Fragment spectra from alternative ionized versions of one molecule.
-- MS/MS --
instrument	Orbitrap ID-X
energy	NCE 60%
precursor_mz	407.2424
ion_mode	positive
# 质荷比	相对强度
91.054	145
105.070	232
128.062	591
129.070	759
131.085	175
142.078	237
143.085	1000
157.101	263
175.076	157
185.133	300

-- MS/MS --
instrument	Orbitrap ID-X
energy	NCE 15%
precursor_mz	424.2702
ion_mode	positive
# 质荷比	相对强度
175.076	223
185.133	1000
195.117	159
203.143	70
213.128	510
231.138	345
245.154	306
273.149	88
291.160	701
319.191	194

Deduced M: 406.2351 from 407.2424 as [M+H]+, 406.2364 from 424.2702 as [M+NH4]+.
Proposed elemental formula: C23H34O6
Main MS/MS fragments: from the [M+H]+ precursor, 185.133 C14H17+, 157.101 C12H13+, 143.085 C11H11+, 129.070 C10H9+, 128.062 C10H8+
Any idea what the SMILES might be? C=C1C(=O)OC2CC(C)=C(C(C)CCCOC(C)=O)C(OC(=O)CC(C)CC)C12
